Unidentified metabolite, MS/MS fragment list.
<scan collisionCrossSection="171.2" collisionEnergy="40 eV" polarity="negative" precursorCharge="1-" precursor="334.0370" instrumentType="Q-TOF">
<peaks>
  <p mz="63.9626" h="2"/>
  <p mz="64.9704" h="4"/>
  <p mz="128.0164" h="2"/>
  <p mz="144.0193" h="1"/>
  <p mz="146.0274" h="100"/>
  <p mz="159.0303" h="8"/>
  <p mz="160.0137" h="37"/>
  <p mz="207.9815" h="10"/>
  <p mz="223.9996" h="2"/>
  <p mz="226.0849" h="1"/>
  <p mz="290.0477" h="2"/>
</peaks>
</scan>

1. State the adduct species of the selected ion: [M-H]-
2. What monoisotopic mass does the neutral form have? 335.0439
3. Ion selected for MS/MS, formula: C13H11F3NO4S-
4. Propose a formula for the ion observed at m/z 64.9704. HO2S-
5. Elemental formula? C13H12F3NO4S
6. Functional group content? carboxylic acid; sulfonamide; benzene ring; trifluoromethyl
7. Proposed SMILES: O=C(O)c1cc(C(F)(F)F)cc(S(=O)(=O)NC2C=CCC2)c1
